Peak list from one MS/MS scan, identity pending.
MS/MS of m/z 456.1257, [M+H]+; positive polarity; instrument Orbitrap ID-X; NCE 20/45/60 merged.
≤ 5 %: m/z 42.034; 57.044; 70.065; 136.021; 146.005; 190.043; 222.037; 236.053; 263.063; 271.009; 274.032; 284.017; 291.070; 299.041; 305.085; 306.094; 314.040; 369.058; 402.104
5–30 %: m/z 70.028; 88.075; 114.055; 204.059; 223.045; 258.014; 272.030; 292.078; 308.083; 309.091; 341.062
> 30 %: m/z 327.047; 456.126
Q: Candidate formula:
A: C22H22ClN5O2S
Q: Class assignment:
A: Organoheterocyclic compounds > Thienodiazepines
Q: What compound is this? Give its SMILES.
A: Cc1nnc2n1-c1sc(CCC(=O)N3CCOCC3)cc1C(c1ccccc1Cl)=NC2
Q: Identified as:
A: Apafant
